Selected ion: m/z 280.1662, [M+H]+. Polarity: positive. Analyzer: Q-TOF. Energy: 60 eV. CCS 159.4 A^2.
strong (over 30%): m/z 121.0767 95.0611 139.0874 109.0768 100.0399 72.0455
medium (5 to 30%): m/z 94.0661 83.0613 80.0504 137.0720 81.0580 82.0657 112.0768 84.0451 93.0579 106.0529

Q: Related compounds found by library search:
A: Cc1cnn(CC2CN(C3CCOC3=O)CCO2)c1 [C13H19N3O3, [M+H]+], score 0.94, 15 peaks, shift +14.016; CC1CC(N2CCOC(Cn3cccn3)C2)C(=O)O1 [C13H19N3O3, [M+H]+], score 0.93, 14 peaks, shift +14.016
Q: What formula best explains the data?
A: C14H21N3O3
Q: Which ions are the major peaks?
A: 139.0874 C7H11N2O+; 121.0767 C7H9N2+; 109.0768 C6H9N2+; 100.0399 C4H6NO2+; 95.0611 C5H7N2+; 94.0661 C6H8N+; 83.0613 C4H7N2+; 72.0455 C3H6NO+
Q: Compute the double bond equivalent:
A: 6
Q: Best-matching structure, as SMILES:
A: Cc1cnn(CC2CN(C3CC(C)OC3=O)CCO2)c1
